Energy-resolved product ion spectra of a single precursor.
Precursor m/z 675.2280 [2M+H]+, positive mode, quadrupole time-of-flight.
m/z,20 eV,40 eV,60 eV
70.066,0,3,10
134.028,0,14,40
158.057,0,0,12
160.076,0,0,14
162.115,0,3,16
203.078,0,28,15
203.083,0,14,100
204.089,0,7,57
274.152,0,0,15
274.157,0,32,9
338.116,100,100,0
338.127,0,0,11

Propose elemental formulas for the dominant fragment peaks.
203.083 C11H11N2O2+, 160.076 C10H10NO+, 134.028 C4H8NO2S+
State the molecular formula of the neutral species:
C15H19N3O4S
Report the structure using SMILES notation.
O=C1CC(c2ccc(NS(=O)(=O)N3CCCC3)cc2)CC(=O)N1
